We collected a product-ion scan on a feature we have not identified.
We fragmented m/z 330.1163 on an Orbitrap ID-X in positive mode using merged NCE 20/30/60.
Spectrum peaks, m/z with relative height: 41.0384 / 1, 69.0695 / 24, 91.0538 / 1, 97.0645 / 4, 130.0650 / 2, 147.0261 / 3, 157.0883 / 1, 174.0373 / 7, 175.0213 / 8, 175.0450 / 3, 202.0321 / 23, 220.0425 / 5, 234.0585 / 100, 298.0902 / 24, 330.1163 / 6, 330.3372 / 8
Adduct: [M+H]+
Formula: C18H19NO3S
Smiles: COC(=O)c1cc(-c2ccccc2)sc1NC(=O)C1CCCC1
